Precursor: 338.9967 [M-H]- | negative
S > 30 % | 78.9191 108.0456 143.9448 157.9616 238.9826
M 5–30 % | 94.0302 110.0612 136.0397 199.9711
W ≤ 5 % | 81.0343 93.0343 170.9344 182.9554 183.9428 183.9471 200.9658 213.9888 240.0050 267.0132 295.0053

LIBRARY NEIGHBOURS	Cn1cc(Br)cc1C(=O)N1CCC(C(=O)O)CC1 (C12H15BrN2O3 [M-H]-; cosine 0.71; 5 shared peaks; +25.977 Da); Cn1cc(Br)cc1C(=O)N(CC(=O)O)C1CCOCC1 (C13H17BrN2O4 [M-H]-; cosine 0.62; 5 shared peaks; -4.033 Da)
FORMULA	C13H13BrN2O4
FRAGMENTS	199.9711 C7H7BrNO-; 157.9616 C5H5BrN-; 143.9448 C4H3BrN-; 108.0456 C6H6NO-; 78.9191 Br-
GROUPS	carboxylic acid, amide, furan, aryl bromide
SMILES	Cc1oc(CNC(=O)c2cc(Br)cn2C)cc1C(=O)O
INSTRUMENT	Bruker timsTOF Pro 2
COLLISION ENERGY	40 eV
CCS	184.3
